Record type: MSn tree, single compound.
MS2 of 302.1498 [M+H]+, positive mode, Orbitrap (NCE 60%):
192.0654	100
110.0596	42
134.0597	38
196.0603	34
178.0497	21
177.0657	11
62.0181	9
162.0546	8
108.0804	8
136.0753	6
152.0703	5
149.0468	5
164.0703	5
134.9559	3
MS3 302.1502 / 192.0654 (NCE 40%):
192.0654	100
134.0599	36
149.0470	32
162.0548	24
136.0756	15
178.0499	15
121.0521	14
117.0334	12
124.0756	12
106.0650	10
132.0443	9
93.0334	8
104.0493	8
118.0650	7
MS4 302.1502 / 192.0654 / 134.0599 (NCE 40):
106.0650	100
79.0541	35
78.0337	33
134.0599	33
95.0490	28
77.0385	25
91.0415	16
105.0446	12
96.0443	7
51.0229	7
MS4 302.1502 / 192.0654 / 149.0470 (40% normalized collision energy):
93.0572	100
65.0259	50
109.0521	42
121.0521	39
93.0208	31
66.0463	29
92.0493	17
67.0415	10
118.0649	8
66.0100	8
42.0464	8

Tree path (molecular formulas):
C16H20N3O3+, minus C6H10N2 gives C10H10NO3+, minus C2H2O2 gives C8H8NO+
C16H20N3O3+, minus C6H10N2 gives C10H10NO3+, minus C2H3O gives C8H7NO2+
Q: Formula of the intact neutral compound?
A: C16H19N3O3
Q: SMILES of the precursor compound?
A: COc1cc(=O)n2c(c1C(=O)NCCn1cccc1)CCC2
